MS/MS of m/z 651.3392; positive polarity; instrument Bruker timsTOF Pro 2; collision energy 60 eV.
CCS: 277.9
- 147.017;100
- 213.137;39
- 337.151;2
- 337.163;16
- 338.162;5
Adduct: [2M+Na]+
Formula: C17H22N4O2
Fragments: 337.163 C17H22N4NaO2+, 213.137 C12H18N2Na+, 147.017 C5H4N2NaO2+
Smiles: Cc1cc(NC(=O)N2CCN(c3cccc(C)c3C)CC2)no1
